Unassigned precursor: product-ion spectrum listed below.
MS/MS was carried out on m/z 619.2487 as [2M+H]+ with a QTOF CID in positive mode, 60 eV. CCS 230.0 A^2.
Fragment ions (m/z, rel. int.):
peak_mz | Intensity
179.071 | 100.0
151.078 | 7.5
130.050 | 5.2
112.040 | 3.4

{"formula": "C15H19NO6", "smiles": "COc1cc(C)c(C(=O)N2CCOC(C(=O)O)C2)cc1OC", "name": "4-(4,5-dimethoxy-2-methylbenzoyl)morpholine-2-carboxylic acid"}
